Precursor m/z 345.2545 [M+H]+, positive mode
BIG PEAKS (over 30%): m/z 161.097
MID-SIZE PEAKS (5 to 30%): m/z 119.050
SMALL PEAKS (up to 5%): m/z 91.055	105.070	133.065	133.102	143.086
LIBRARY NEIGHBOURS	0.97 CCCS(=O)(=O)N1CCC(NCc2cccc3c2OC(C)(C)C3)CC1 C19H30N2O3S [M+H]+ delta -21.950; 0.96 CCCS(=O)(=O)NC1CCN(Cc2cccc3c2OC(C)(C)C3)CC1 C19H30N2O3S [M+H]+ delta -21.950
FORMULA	C21H32N2O2
FRAGMENTS	161.097 C11H13O+; 119.050 C8H7O+; 91.055 C7H7+
SMILES	CC(C)C(=O)NCC1CCCN(Cc2cccc3c2OC(C)(C)C3)C1
INSTRUMENT	Bruker timsTOF Pro 2
COLLISION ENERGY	40 eV
CCS	184.9
